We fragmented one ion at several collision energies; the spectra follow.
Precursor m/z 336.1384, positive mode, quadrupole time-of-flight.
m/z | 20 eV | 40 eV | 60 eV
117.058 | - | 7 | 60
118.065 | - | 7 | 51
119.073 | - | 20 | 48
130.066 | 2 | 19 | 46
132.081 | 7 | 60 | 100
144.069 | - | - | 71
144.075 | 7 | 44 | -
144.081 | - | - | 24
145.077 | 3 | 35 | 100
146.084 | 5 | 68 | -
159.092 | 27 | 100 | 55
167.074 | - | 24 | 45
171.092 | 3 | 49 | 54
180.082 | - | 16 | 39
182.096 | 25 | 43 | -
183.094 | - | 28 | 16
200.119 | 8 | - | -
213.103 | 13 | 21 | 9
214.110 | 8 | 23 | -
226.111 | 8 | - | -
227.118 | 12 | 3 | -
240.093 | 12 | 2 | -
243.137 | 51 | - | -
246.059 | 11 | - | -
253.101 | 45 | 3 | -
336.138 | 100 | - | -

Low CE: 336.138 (C16H22N3O3S+) most intense. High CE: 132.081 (C9H10N+) most intense.
Give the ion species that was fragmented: [M+H]+
For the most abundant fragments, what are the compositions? 253.101 C12H17N2O2S+; 240.093 C11H16N2O2S+; 227.118 C14H15N2O+; 214.110 C13H14N2O+; 213.103 C13H13N2O+; 183.094 C9H15N2S+; 171.092 C11H11N2+; 159.092 C10H11N2+
Which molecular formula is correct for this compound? C16H21N3O3S
Give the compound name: 2-(ethanesulfonyl)-N-[(5-methyl-1,2-oxazol-3-yl)methyl]-1,2,3,4-tetrahydroisoquinolin-5-amine
Candidate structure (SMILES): CCS(=O)(=O)N1CCc2c(cccc2NCc2cc(C)on2)C1
